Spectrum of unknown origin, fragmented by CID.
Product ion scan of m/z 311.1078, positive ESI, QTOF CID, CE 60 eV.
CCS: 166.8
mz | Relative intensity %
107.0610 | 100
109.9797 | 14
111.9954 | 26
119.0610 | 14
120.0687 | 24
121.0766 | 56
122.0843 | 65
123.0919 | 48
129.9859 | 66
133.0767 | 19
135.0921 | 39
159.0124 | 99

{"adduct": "[M+H]+", "precursor_ion": "C14H17ClFN4O+", "formula": "C14H16ClFN4O", "smiles": "Cn1ccnc1C1OCCC1CNc1ncc(Cl)cc1F"}
